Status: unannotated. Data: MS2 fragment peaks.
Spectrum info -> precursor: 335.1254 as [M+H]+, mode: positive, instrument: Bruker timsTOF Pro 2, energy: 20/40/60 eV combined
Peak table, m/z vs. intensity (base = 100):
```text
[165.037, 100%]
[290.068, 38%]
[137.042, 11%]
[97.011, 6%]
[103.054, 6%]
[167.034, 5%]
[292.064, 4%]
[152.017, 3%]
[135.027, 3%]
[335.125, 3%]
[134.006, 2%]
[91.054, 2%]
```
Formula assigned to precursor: C17H23N2OS2+
Give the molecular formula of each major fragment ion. 290.068 C15H16NOS2+; 165.037 C9H9OS+; 152.017 C7H6NOS+; 137.042 C8H9S+; 135.027 C8H7S+; 97.011 C5H5S+
Which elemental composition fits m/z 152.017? C7H6NOS+
Elemental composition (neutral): C17H22N2OS2
What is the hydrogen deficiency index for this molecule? 8
Predicted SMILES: CN(C)C(CNC(=O)c1csc2c1CCCC2)c1cccs1
